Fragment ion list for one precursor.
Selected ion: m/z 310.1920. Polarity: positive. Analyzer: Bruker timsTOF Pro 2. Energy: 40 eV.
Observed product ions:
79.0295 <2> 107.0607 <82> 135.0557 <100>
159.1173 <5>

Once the [M+H]+ adduct is accounted for, M = 310.1920 - 1.0073 = 309.1847 Da.
formula_candidates=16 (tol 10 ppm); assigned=C19H23N3O; error=+2.0 ppm; rdbe=10
Given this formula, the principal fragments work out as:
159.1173 C12H15+, loss of C7H9N3O
135.0557 C7H7N2O+, loss of C12H17N
107.0607 C6H7N2+, loss of C13H17NO
Possible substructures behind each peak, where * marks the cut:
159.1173 *CCCC(*)c1cc(C)ccc1C
135.0557 *C(=O)CCc1cnccn1
107.0607 *CCc1cnccn1
Final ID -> C1CCN(C(=O)CCc2cnccn2)C1c1cc(C)ccc1C | C19H23N3O
